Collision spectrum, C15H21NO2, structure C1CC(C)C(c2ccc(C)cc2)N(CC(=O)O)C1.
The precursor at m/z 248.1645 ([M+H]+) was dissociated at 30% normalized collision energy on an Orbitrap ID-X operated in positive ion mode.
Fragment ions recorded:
x <- c(248.165, 202.159, 173.133, 131.085, 119.085, 105.070, 88.039, 81.070)
y <- c(0.11, 0.02, 0.08, 0.10, 0.07, 1.00, 0.04, 0.12)
assignment <- c("C15H22NO2+", "C14H20N+", "C13H17+", "C10H11+", "C9H11+", "C8H9+", "C3H6NO2+", "C6H9+")
